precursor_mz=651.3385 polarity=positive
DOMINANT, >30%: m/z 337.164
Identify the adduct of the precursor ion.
[2M+Na]+
Give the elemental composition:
C17H22N4O2
Write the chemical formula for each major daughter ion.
337.164 C17H22N4NaO2+
Instrument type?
Bruker timsTOF Pro 2
Which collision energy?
20/40 eV combined
CCS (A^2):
240.4
